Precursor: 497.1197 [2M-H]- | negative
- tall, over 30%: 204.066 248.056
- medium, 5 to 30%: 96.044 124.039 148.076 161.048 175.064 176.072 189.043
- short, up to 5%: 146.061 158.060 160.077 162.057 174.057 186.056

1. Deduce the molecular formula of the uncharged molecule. C12H11NO5
2. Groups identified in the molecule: carboxylic acid; amide; furan
3. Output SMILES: C(=O)(O)c1ccc(CNC(=O)c2ccoc2C)o1
4. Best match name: 5-{[(2-methylfuran-3-yl)formamido]methyl}furan-2-carboxylic acid
5. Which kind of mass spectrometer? Bruker timsTOF Pro 2
6. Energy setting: stepped 20/40/60 eV
7. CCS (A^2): 225.1
